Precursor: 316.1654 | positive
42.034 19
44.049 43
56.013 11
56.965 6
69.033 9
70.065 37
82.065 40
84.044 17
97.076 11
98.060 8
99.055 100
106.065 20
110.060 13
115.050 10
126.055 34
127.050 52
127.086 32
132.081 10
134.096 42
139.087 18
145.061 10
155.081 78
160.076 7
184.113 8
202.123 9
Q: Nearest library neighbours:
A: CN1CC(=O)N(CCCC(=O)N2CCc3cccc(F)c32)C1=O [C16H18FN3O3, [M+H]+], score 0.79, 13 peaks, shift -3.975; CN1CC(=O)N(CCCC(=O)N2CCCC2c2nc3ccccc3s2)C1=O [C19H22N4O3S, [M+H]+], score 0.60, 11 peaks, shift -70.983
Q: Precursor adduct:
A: [M+H]+
Q: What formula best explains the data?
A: C17H21N3O3
Q: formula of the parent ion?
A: C17H22N3O3+
Q: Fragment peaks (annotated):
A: 155.081 C7H11N2O2+; 127.050 C5H7N2O2+; 99.055 C4H7N2O+
Q: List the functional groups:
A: amide; imide; urea; benzene ring
Q: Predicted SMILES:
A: CC1Cc2ccccc2N1C(=O)CCCN1C(=O)CN(C)C1=O
Q: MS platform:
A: Orbitrap ID-X
Q: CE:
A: 60% (normalized)
